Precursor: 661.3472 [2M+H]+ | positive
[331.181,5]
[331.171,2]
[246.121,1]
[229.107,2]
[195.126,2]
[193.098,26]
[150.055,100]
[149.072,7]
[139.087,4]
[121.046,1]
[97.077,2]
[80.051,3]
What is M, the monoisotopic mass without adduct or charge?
330.1692
From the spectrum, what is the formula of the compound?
C17H22N4O3
Key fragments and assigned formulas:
193.098 C10H13N2O2+; 150.055 C8H8NO2+; 149.072 C8H9N2O+
Record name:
3-(3,5-dimethyl-1H-pyrazol-4-yl)-4-(2-methoxy-6-methylpyridine-3-carbonyl)morpholine
Translate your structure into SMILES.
COc1nc(C)ccc1C(=O)N1CCOCC1c1c(C)n[nH]c1C
MS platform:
Bruker timsTOF Pro 2
Energy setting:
60 eV
CCS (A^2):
254.2
